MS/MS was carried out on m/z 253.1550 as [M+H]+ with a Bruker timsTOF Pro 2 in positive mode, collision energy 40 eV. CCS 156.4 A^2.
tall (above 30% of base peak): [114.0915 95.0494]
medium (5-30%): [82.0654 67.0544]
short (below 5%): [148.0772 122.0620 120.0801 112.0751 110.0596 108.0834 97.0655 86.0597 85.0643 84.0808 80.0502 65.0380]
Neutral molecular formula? C13H20N2O3
Which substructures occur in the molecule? amide; methoxy; tertiary amine; pyrrolidine; furan
Structure, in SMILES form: COCC1(C(N)=O)CCCN1Cc1occc1C
Molecule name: 2-(methoxymethyl)-1-[(3-methylfuran-2-yl)methyl]pyrrolidine-2-carboxamide
